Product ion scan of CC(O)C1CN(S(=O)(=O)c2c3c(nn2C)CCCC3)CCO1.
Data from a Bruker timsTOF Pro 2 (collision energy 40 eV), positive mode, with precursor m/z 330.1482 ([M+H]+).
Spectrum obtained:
30-100%: 93.0451 [C5H5N2+], 94.0654 [C6H8N+], 112.0758 [C6H10NO+], 135.0919 [C8H11N2+], 136.1003 [C8H12N2+], 137.1077 [C8H13N2+], 199.0538 [C8H11N2O2S+]
5-30%: 95.0599 [C5H7N2+], 108.0682 [C6H8N2+], 121.0767 [C7H9N2+], 133.0765 [C8H9N2+], 149.1077, 151.0873, 181.0438 [C8H9N2OS+], 217.0645, 242.0968 [C10H16N3O2S+]
